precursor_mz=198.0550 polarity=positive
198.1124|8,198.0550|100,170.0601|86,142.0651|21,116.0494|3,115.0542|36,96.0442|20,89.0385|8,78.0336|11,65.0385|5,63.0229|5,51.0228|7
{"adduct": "[M+H-H2O]+", "formula": "C12H9NO3", "neutral_losses": "CO (carbon monoxide) to 170.0601", "smiles": "O=C(O)c1ccccc1Oc1ccccn1", "name": "2-(pyridin-2-yloxy)benzoic acid", "instrument": "Orbitrap ID-X, MSn scans merged into one pseudo-MS2", "collision_energy": "NCE 20/40/45/60 merged"}
